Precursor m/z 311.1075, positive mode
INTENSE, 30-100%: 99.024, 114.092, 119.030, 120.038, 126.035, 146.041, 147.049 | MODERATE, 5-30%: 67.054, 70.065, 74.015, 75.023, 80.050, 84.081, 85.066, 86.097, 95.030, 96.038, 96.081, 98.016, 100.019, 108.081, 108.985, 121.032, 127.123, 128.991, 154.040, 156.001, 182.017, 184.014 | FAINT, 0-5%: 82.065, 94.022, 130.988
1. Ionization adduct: [M+H]+
2. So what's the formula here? C14H16ClFN4O
3. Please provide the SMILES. OCC1CCCN1Cc1cn(-c2ccc(F)c(Cl)c2)nn1
4. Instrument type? Bruker timsTOF Pro 2
5. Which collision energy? 60 eV
6. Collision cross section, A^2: 174.9
